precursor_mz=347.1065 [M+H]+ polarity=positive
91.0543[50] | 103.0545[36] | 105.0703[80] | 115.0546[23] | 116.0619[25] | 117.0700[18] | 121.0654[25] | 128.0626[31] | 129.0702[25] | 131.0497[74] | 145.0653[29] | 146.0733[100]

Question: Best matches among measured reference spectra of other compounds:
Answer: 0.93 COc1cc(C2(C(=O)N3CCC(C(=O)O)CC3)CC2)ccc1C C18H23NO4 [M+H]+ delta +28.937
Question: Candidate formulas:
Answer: C15H12F2N6O2 (+0.7 ppm), C17H18N2O4S (+1.4 ppm), C20H17F3S (-3.1 ppm); 94 CHNOPSFCl formulas within 10 ppm
Question: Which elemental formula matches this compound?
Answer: C17H18N2O4S
Question: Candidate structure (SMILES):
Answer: O=C(O)c1csc(CNC(=O)C2(c3ccc(C)c(OC)c3)CC2)n1
Question: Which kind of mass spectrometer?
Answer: Bruker timsTOF Pro 2
Question: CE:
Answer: 60 eV
Question: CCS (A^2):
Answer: 186.7
